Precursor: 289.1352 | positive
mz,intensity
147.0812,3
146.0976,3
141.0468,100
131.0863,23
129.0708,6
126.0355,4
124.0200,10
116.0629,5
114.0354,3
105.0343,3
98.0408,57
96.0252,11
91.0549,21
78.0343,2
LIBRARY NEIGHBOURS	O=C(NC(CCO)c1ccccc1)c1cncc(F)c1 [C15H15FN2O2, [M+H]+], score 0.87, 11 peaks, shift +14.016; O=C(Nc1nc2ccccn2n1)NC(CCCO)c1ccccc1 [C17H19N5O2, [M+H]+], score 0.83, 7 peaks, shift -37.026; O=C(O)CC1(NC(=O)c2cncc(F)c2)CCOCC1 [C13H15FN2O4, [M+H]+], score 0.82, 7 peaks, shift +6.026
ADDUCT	[M+H]+
CANDIDATE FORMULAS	C16H17FN2O2 (+1.8 ppm), C14H22FO3P (-3.9 ppm), C8H21FN4O4S (+4.1 ppm), C11H17F5N2O (+6.3 ppm), C8H22ClFN6S (-6.9 ppm); 26 CHNOPSFCl formulas within 10 ppm
FORMULA	C16H17FN2O2
FRAGMENTS	141.0468 C6H6FN2O+, 126.0355 C6H5FNO+, 124.0200 C6H3FNO+, 98.0408 C5H5FN+, 96.0252 C5H3FN+
SMILES	O=C(NC(CCCO)c1ccccc1)c1cncc(F)c1
INSTRUMENT	Bruker timsTOF Pro 2
COLLISION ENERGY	40 eV
CCS	173.0
